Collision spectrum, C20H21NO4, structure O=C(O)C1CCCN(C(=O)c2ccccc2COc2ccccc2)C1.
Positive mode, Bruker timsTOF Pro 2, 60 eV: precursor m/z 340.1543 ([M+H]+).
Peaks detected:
91.055 : 100 (C7H7+)
119.050 : 29 (C8H7O+)
146.061 : 26 (C9H8NO+)
165.071 : 18 (C13H9+)
155.086 : 7 (C12H11+)
153.071 : 4 (C12H9+)
193.065 : 4 (C14H9O+)
65.039 : 4 (C5H5+)
134.060 : 4 (C8H8NO+)
194.073 : 4 (C14H10O+)
116.050 : 3 (C8H6N+)
141.070 : 3
115.055 : 3
154.077 : 3 (C12H10+)
183.081 : 2 (C13H11O+)
118.066 : 2 (C8H8N+)
Ion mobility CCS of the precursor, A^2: 177.9
